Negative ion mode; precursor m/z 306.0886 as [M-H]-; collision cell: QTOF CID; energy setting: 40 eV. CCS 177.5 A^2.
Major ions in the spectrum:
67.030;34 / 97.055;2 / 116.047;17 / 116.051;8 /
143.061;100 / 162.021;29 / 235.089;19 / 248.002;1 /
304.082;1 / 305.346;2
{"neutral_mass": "307.0957", "precursor_ion": "C17H12N3O3-", "fragments": "162.021 C8H4NO3-; 143.061 C9H7N2-; 67.030 C3H3N2-", "formula": "C17H13N3O3", "rdbe": "13", "groups": "carboxylic acid, amide, benzene ring, pyrazole", "smiles": "O=C(O)c1cccc(NC(=O)c2cccc(-n3cccn3)c2)c1", "name": "3-[3-(1H-pyrazol-1-yl)benzamido]benzoic acid"}
